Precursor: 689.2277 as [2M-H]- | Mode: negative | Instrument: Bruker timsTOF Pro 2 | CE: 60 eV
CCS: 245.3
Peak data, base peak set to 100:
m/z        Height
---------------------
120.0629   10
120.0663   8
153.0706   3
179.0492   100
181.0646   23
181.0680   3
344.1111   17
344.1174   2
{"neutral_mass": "345.1176", "precursor_ion": "C38H33F4N2O6-", "formula": "C19H17F2NO3", "groups": "carboxylic acid; amide; benzene ring; piperidine", "smiles": "O=C(O)c1ccccc1-c1ccccc1C(=O)N1CCCC(F)(F)C1"}
